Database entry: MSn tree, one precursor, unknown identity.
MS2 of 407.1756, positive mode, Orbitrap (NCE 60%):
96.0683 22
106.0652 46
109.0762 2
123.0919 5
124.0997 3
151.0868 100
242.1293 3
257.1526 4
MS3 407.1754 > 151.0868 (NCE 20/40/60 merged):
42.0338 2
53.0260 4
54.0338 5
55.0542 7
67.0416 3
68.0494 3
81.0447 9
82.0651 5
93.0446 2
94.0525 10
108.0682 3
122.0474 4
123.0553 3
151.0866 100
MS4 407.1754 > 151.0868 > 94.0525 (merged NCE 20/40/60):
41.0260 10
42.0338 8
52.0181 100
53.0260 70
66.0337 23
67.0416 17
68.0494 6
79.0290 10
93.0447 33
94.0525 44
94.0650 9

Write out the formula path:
C19H27N4O4S+ -(C11H16N2O3S)-> C8H11N2O+ -(C3H5O)-> C5H6N2+
Question: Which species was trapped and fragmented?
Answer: [M+H]+
Question: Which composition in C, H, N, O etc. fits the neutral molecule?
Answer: C19H26N4O4S
Question: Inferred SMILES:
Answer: c1(CCC)cc(C(=O)Nc2ccc(CS(=O)(=O)N3CCOCC3)cc2)n(C)n1
Question: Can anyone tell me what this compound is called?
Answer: 1-methyl-N-{4-[(4-morpholinylsulfonyl)methyl]phenyl}-3-propyl-1H-pyrazole-5-carboxamide
